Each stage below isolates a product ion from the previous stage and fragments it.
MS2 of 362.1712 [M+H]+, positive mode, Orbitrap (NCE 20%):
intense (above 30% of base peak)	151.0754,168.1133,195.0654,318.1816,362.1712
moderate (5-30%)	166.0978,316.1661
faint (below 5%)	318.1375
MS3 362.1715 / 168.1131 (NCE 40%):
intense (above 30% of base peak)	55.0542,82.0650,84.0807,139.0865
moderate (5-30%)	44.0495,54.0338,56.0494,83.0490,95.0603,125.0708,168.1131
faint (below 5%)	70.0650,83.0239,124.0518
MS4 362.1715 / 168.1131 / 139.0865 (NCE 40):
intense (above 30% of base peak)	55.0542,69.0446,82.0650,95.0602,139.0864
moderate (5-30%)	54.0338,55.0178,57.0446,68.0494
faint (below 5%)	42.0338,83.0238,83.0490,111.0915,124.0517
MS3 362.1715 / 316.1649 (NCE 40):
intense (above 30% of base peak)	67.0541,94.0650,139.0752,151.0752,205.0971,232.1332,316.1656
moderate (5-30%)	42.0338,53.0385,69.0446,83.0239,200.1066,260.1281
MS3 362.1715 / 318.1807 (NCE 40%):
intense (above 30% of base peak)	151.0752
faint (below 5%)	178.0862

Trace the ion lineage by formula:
C18H24N3O5+, minus C10H10O4 gives C8H14N3O+, minus CH3N gives C7H11N2O+
C18H24N3O5+, minus CH2O2 gives C17H22N3O3+
C18H24N3O5+, minus CO2 gives C17H24N3O3+
Molecular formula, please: C18H23N3O5. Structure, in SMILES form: COc1cc(OC)cc(C(C(=O)O)N2CCCC(c3nc(C)no3)C2)c1.
